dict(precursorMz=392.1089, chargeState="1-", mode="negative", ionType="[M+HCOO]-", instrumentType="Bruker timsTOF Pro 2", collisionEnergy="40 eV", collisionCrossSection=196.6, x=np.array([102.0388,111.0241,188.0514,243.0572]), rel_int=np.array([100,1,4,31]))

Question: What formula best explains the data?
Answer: C17H18FN3O2S
Question: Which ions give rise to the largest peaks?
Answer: 243.0572 C13H8FN2O2-, 188.0514 C11H7FNO-, 102.0388 C4H8NS-
Question: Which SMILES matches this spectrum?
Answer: O=C(NCc1ccc(Oc2ccc(F)cc2)nc1)N1CCSCC1
Question: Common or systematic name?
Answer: N-{[6-(4-fluorophenoxy)pyridin-3-yl]methyl}thiomorpholine-4-carboxamide
